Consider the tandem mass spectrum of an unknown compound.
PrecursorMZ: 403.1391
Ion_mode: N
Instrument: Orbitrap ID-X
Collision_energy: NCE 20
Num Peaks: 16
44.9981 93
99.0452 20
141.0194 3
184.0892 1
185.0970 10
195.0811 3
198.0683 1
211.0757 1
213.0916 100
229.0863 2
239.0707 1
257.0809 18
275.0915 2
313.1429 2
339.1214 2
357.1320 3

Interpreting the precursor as [M+HCOO]- gives M = 403.1391 - 44.9982, i.e. 358.1409 Da.
Candidates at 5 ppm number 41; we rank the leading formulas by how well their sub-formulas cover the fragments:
C10H20F2N6O6 -1.0 ppm, 100%
C21H23FO2S +1.7 ppm, 100%
C20H22O6 -2.1 ppm, 100%
C11H24FN4O6P -2.4 ppm, 100%
Candidate C20H22O6 preferred (-2.1 ppm, RDBE 10); candidates such as C10H20F2N6O6 achieve the same coverage only with more heteroatom kinds.
Taking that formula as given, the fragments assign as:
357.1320 C20H21O6-, loss of formic acid from the adduct (CH2O2)
257.0809 C15H13O4-, loss of C6H10O4
213.0916 C14H13O2-, loss of C7H10O6
195.0811 C14H11O-, loss of C7H12O7
185.0970 C13H13O-, loss of C8H10O7
99.0452 C5H7O2-, loss of C16H16O6
44.9981 CHO2-, loss of C20H22O6
Bond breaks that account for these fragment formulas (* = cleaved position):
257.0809 *C1C(C)=C2C(=O)C=C(C)C2C2OC(=O)C(=C)C2C1O
99.0452 *OC(=O)C(C)=CC
On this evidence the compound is Deoxypumilin (C20H22O6), SMILES C=C1C(=O)OC2C3C(C)=CC(=O)C3=C(C)C(OC(=O)C(C)=CC)C(O)C12.
